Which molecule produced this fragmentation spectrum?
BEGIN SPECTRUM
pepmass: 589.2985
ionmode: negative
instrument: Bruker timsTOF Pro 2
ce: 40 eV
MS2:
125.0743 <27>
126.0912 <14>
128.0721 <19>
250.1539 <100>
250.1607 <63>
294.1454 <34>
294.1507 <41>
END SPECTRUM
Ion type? [2M-H]-
Determine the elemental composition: C14H21N3O4
Suggested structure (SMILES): Cc1nn(C)c(C)c1OCC(=O)N1CCCC1CC(=O)O
